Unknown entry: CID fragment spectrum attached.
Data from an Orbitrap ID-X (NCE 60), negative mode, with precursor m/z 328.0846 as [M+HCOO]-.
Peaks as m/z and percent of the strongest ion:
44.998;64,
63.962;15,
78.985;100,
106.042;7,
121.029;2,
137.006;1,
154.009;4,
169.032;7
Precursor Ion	C14H18NO6S-
Fragments	169.032 C8H9O2S-; 78.985 CH3O2S-; 63.962 O2S-
Formula	C13H17NO4S
Groups	amide, benzene ring
Smiles	Cc1ccc(C(=O)NC2CCOC2)cc1S(C)(=O)=O
